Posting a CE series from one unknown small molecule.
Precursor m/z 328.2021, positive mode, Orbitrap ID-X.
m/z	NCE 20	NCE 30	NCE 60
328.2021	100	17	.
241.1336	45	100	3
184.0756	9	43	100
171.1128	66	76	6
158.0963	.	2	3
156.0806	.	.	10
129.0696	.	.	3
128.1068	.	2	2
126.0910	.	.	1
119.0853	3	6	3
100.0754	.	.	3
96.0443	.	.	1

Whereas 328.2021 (C19H26N3O2+) is the most intense fragment under gentle conditions, 184.0756 (C12H10NO+) prevails under harsh ones.
The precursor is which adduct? [M+H]+. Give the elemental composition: C19H25N3O2. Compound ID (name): 1-METHYL-N-[3-(MORPHOLIN-4-YL)PROPYL]-4-PHENYL-1H-PYRROLE-2-CARBOXAMIDE. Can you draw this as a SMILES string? c1c(-c2ccccc2)cn(C)c1C(=O)NCCCN1CCOCC1.
